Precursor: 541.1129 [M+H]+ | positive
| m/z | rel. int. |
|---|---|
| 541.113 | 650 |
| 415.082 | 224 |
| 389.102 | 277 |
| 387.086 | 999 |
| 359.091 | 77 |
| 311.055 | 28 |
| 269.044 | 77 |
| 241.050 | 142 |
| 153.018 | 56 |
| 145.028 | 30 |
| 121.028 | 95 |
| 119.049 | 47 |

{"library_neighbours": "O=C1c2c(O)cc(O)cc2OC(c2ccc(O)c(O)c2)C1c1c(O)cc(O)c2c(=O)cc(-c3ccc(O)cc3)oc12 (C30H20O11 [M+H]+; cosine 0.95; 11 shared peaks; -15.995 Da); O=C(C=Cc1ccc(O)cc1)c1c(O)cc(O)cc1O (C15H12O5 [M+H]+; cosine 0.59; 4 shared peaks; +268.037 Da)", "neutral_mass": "540.1056", "formula": "C30H20O10", "fragments": "415.082 C24H15O7+; 389.102 C23H17O6+; 387.086 C23H15O6+; 241.050 C14H9O4+; 121.028 C7H5O2+", "class": "Biflavonoids and polyflavonoids", "smiles": "O=C1c2c(O)cc(O)cc2OC(c2ccc(O)cc2)C1c1c(O)cc(O)c2c(=O)cc(-c3ccc(O)cc3)oc12", "name": "Volkensiflavone", "main_genus": "Garcinia", "instrument": "Orbitrap ID-X", "collision_energy": "stepped or merged NCE 15/20/30/60"}
